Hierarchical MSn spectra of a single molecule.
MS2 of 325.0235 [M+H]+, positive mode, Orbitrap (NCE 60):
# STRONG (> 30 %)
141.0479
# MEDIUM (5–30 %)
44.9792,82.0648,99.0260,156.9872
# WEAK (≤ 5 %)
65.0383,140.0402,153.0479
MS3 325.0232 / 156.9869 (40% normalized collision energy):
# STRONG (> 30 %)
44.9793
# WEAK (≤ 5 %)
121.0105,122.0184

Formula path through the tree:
C14H14ClN2OS2+, minus C7H8N2OS gives C7H6ClS+
1. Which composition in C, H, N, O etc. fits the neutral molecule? C14H13ClN2OS2
2. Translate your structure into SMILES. O=C(CSc1ccc(Cl)cc1)Nc1nc2c(s1)CCC2
